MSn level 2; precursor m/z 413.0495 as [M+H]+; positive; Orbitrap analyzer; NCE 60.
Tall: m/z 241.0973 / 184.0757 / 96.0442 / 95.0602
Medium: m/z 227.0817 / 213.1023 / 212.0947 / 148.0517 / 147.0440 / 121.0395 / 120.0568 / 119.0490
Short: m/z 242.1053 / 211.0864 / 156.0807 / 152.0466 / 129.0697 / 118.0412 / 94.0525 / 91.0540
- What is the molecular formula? C20H17BrN2O3
- Functional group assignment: amide, methoxy, benzene ring, pyridine, aryl bromide
- Assigned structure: c1(OC)ccc(C(=O)Nc2cccnc2)cc1COc1ccccc1Br
